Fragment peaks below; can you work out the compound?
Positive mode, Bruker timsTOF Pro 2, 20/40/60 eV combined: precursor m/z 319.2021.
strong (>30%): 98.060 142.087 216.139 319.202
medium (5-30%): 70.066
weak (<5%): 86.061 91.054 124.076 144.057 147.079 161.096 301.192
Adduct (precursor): [M+H]+
Determine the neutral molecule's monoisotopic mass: 318.1943
Precursor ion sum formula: C18H27N2O3+
Major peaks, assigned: 216.139 C14H18NO+, 142.087 C7H12NO2+, 98.060 C5H8NO+
Formula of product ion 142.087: C7H12NO2+
Assign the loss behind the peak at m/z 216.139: C4H9NO2
Signature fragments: 91.054 = benzyl/tropylium, 70.066 = pyrrolinium (proline/pyrrolidine immonium)
Identify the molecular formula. C18H26N2O3
Degrees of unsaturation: 7
Can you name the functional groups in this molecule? lactam; alcohol; methoxy; tertiary amine; benzene ring
What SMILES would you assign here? COc1cccc2c1CCN(CC(O)CN1CCCC1=O)CC2
Give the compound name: 1-[2-hydroxy-3-(6-methoxy-2,3,4,5-tetrahydro-1H-3-benzazepin-3-yl)propyl]pyrrolidin-2-one
